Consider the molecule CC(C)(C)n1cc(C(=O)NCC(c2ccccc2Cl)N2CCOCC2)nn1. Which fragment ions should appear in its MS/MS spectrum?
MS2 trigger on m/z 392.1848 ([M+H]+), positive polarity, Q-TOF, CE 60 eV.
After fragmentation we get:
m/z: 96.020; Int: 39 / m/z: 118.066; Int: 28 / m/z: 125.016; Int: 29 / m/z: 130.065; Int: 69 / m/z: 131.073; Int: 41 / m/z: 141.057; Int: 33 / m/z: 143.073; Int: 22 / m/z: 149.016; Int: 100 / m/z: 154.042; Int: 47 / m/z: 157.076; Int: 45 / m/z: 158.084; Int: 60 / m/z: 176.026; Int: 29
